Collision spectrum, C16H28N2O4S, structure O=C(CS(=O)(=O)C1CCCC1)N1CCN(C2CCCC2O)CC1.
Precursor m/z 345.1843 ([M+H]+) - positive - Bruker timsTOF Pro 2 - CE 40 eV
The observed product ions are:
86.060	7	C4H8NO+
87.092	25	C4H11N2+
96.082	4	C6H10N+
109.089	4	C7H11N+
110.096	7	C7H12N+
112.076	13	C6H10NO+
114.092	10	C6H12NO+
129.103	4	C6H13N2O+
151.123	4	C9H15N2+
152.108	4	C9H14NO+
153.139	23	C9H17N2+
170.117	7
171.150	100	C9H19N2O+
179.118	4	C10H15N2O+
194.142	4	C11H18N2O+
195.149	18	C11H19N2O+
213.160	5	C11H21N2O2+
261.127	7	C11H21N2O3S+
327.174	13	C16H27N2O3S+
345.184	11	C16H29N2O4S+
